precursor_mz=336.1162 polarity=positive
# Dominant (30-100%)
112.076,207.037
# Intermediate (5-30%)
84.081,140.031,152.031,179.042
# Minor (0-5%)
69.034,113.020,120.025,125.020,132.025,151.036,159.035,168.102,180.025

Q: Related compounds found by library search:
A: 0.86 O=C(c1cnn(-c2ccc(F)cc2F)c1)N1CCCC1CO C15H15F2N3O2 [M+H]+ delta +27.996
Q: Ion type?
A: [M+H]+
Q: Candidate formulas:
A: C16H15F2N3O3 (+2.3 ppm), C13H22ClF4NS (-2.5 ppm), C11H16ClF2N7O (+4.9 ppm); 68 CHNOPSFCl formulas within 10 ppm
Q: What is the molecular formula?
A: C16H15F2N3O3
Q: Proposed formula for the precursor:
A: C16H16F2N3O3+
Q: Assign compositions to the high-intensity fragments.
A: 207.037 C10H5F2N2O+, 179.042 C9H5F2N2+, 112.076 C6H10NO+, 84.081 C5H10N+, 69.034 C4H5O+
Q: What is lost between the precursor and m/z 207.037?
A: C6H11NO2
Q: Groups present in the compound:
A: ester, lactam, benzene ring, pyrazole, aryl fluoride
Q: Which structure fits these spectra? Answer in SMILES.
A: O=C(OCCN1CCCC1=O)c1cnn(-c2ccc(F)cc2F)c1
Q: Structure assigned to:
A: 2-(2-oxopyrrolidin-1-yl)ethyl 1-(2,4-difluorophenyl)-1H-pyrazole-4-carboxylate
Q: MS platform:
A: Bruker timsTOF Pro 2
Q: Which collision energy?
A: stepped 20/40/60 eV
Q: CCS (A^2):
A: 179.4
